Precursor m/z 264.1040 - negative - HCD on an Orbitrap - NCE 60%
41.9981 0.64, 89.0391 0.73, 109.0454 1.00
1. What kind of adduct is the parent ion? [M-H]-
2. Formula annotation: C14H16FNO3
3. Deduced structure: Cc1ccc(C(=O)N2CCC(C)(C(=O)O)C2)cc1F
4. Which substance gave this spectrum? 1-(3-fluoro-4-methylbenzoyl)-3-methylpyrrolidine-3-carboxylic acid
